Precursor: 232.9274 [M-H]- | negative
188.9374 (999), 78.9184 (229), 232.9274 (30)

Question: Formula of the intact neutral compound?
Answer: C7H7BrO2S
Question: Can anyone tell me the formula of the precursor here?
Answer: C7H6BrO2S-
Question: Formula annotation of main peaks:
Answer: 188.9374 C6H6BrS-, 78.9184 Br-
Question: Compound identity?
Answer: 4-bromo-5-ethylthiophene-2-carboxylic acid
Question: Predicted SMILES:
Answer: CCc1sc(C(=O)O)cc1Br
Question: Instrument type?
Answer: Orbitrap ID-X
Question: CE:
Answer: 20% (normalized)
